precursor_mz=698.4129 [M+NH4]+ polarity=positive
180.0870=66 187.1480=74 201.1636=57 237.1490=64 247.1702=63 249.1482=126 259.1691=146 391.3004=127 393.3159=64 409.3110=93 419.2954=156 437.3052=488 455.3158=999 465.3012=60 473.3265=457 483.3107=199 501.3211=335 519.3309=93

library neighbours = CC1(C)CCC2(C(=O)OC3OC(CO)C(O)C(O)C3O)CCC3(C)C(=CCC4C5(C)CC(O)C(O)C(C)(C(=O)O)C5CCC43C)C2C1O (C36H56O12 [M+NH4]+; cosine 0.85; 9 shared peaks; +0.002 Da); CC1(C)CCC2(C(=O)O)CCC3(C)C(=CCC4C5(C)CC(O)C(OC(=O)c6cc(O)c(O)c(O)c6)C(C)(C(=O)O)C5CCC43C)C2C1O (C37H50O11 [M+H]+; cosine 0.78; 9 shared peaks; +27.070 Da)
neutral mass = 680.3772
formula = C36H56O12
precursor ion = C36H60NO12+
fragments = 473.3265 C29H45O5+, 455.3158 C29H43O4+, 437.3052 C29H41O3+
class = Terpene glycosides
smiles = CC12CCC3(C(=O)OC4OC(CO)C(O)C(O)C4O)CCC(C)C(C)(O)C3C1=CCC1C3(C)CC(O)C(O)C(C)(C(=O)O)C3CCC12C
name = Suavissimoside R1
instrument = Orbitrap ID-X
collision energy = NCE 20
